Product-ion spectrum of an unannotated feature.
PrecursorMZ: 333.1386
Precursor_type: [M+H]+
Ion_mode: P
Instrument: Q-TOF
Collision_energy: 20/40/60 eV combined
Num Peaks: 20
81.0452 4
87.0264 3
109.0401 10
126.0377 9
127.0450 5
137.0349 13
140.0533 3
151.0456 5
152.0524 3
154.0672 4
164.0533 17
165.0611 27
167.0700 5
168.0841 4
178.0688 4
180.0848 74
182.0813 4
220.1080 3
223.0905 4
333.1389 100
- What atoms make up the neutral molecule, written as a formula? C16H20N4O2S
- Structure, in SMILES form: COc1ccc(C(=O)N2CCCC(c3nc(C)c(C)s3)C2)nn1
